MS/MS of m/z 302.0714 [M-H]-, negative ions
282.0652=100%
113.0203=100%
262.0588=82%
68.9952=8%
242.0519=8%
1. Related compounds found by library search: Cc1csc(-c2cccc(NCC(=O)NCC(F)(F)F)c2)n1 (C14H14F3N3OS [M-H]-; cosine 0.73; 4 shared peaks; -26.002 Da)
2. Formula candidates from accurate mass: C10H17ClF3N3S (+1.0 ppm), C7H12F3N5O5 (-1.2 ppm), C13H19ClNO3P (-1.4 ppm), C13H10F5N3 (-2.7 ppm), C9H16ClF2N3O4 (-3.5 ppm); 24 CHNOPSFCl formulas within 5 ppm
3. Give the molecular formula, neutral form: C13H10F5N3
4. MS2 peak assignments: 282.0652 C13H8F4N3-; 262.0588 C13H7F3N3-; 242.0519 C13H6F2N3-; 113.0203 C6H3F2-; 68.9952 CF3-
5. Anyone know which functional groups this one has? benzene ring; pyrimidine; trifluoromethyl; aryl fluoride
6. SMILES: Cc1nc(NCc2c(F)cccc2F)cc(C(F)(F)F)n1
7. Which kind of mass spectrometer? Orbitrap ID-X
8. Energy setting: 30% (normalized)
